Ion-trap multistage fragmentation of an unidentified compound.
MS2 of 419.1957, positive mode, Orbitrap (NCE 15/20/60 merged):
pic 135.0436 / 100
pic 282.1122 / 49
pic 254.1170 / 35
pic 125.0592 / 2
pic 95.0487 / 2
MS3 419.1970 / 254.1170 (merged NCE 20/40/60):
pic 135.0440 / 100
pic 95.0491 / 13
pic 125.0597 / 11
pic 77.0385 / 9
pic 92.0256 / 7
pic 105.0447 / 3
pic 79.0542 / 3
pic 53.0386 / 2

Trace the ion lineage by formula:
C25H27N2O4+, minus C9H11NO2 gives C16H16NO2+
- Adduct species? [M+H]+
- Based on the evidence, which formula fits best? C25H26N2O4
- What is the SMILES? O(CC)c1ccc(NC(=O)C(Cc2ccccc2)NC(=O)c2ccc(OC)cc2)cc1
